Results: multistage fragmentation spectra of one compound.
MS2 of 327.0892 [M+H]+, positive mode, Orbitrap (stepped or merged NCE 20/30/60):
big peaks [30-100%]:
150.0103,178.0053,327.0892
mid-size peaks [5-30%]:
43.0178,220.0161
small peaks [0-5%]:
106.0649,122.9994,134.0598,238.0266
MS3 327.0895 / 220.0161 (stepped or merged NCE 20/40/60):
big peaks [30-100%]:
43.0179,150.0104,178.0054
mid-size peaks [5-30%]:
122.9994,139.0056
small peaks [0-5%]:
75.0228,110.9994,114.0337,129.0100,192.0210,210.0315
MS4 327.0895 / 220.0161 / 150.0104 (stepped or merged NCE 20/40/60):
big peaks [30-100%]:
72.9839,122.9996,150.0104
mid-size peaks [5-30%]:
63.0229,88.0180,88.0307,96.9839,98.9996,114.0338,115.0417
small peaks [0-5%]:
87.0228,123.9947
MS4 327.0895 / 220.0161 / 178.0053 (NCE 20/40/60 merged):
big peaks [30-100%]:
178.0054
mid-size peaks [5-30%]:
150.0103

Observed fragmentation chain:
C18H16ClN2O2+, minus C7H9N gives C11H7ClNO2+, minus C3H2O2 gives C8H5ClN+
C18H16ClN2O2+, minus C7H9N gives C11H7ClNO2+, minus C2H2O gives C9H5ClNO+
{"formula": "C18H15ClN2O2", "smiles": "Cc1onc(-c2ccccc2Cl)c1C(=O)N(C)c1ccccc1"}
